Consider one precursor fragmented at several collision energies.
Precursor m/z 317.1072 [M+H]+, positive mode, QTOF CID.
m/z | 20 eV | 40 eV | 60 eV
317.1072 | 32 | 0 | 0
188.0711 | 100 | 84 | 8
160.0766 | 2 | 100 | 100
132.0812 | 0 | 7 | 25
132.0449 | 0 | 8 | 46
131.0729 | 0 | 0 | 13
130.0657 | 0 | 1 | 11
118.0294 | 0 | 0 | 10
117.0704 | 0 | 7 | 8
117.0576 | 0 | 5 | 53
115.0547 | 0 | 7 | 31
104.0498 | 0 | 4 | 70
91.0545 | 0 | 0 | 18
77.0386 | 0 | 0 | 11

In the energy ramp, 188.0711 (C11H10NO2+) starts as the base peak and 160.0766 (C10H10NO+) ends as it.
What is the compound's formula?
C15H16N4O2S
SMILES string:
CCc1nnc(NC(=O)c2cccc(N3CCCC3=O)c2)s1
